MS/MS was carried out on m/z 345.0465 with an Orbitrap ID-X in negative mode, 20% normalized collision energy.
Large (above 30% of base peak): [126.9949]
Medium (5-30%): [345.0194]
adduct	[M-H]-
formula	C17H15ClN2O2S
precursor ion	C17H14ClN2O2S-
fragments	126.9949 C6H4ClO-
rdbe	11
smiles	O=C(COc1ccccc1Cl)NC(=S)N1CCc2ccccc21
